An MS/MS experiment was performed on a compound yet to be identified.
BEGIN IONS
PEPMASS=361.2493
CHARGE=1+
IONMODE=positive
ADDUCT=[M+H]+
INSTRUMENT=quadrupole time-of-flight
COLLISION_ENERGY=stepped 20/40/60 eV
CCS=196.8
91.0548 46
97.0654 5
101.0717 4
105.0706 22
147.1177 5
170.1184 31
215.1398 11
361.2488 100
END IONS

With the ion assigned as [M+H]+, the free molecule has mass 361.2493 - 1.0073 = 360.2420.
Candidates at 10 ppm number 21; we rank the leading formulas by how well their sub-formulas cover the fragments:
C21H32N2O3 +2.0 ppm, 100%
C15H33N6O2P +4.9 ppm, 100%
C14H29FN8O2 +6.3 ppm, 91%
C19H34F2N2S +2.6 ppm, 68%
Tie-break: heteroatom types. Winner C21H32N2O3 (+2.0 ppm, RDBE 7); runner-up C15H33N6O2P needs more element kinds.
Interpreting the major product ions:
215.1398 C10H19N2O3+, loss of C11H14
170.1184 C9H16NO2+, loss of C12H17NO
147.1177 C11H15+, loss of C10H18N2O3
105.0706 C8H9+, loss of C13H24N2O3
101.0717 C4H9N2O+, loss of C17H24O2
97.0654 C6H9O+, loss of C15H24N2O2
91.0548 C7H7+, loss of C14H26N2O3; benzyl/tropylium
Fragment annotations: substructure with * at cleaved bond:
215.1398 *NC(=O)CN1CCOC2(CCOCC2)C1
170.1184 *CN1CCOC2(CCOCC2)C1
147.1177 *C(CC(C)C)c1ccccc1
105.0706 *CC(*)c1ccccc1
Correct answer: c1(C(CC(C)C)NC(=O)CN2CCOC3(CCOCC3)C2)ccccc1 with formula C21H32N2O3
Caveat: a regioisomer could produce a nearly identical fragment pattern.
